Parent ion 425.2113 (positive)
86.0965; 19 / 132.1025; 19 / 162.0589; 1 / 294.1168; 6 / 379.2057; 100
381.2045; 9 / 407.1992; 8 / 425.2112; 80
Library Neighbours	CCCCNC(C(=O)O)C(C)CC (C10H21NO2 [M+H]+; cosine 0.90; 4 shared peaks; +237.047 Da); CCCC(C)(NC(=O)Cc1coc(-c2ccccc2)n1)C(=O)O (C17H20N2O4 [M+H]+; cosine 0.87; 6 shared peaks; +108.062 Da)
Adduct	[M+H]+
Neutral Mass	424.2032
Formula	C21H32N2O5S
Diagnostic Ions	86.0965 = leucine/isoleucine immonium
Rdbe	7
Smiles	CC(C)CC(NC(=O)CCc1ccc(S(=O)(=O)N2CCCCCC2)cc1)C(=O)O
Instrument	Bruker timsTOF Pro 2
Collision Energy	20 eV
Ccs	194.5
